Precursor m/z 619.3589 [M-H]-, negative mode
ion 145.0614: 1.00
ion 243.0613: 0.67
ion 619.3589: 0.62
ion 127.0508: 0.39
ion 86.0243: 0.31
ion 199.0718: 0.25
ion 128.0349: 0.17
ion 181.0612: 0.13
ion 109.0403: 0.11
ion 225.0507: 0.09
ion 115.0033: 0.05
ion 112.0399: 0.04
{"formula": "C33H52N2O9", "fragments": "243.0613 C9H11N2O6-, 145.0614 C5H9N2O3-, 127.0508 C5H7N2O2-", "smiles": "CC(CCC(=O)O)C1CCC2C3CCC4CC(OC(=O)C(CC(=O)O)NC(=O)CCC(N)C(=O)O)CCC4(C)C3CCC12C", "name": "GSTO-IN-2", "instrument": "Orbitrap ID-X", "collision_energy": "NCE 20/30/60 merged"}
